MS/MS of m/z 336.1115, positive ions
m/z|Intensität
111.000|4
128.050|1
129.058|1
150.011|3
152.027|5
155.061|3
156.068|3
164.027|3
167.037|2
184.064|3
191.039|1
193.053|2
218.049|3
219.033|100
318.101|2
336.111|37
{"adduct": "[M+H]+", "candidate_formulas": "C16H18ClN3O3 (+1.7 ppm), C14H22FNO3S2 (+5.1 ppm), C8H19F2N5O5S (-9.8 ppm); 73 CHNOPSFCl formulas within 10 ppm", "formula": "C16H18ClN3O3", "smiles": "Cc1c(C(=O)NC2(CO)CCOC2)cnn1-c1cccc(Cl)c1", "instrument": "Bruker timsTOF Pro 2", "collision_energy": "20/40/60 eV combined", "ccs": "183.4"}
